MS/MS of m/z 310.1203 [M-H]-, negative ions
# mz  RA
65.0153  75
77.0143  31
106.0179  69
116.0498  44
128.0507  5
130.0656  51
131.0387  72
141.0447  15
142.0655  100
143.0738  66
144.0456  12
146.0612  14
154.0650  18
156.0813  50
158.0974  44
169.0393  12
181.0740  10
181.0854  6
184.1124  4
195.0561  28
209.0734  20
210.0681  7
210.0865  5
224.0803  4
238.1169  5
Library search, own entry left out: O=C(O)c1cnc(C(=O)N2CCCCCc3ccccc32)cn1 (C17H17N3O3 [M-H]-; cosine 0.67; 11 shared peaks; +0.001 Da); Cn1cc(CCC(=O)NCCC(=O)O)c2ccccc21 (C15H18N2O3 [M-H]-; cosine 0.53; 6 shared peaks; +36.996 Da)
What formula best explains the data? C17H17N3O3
Top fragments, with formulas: 142.0655 C10H8N-; 131.0387 C8H5NO-; 106.0179 C5H2N2O-
Number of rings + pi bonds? 11
In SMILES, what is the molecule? CC1CCCN(C(=O)c2cnc(C(=O)O)cn2)c2ccccc21
Instrument: Bruker timsTOF Pro 2
Energy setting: 60 eV
CCS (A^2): 181.6
